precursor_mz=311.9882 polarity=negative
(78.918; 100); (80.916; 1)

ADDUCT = [M-H]-
NEUTRAL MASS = 312.9950
FORMULA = C12H12BrNO4
FRAGMENTS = 78.918 Br-
RDBE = 7
GROUPS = carboxylic acid; amide; methoxy; benzene ring; aryl bromide
SMILES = COc1ccc(Br)c(C(=O)NC2(C(=O)O)CC2)c1
INSTRUMENT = Bruker timsTOF Pro 2
COLLISION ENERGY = 60 eV
CCS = 159.5
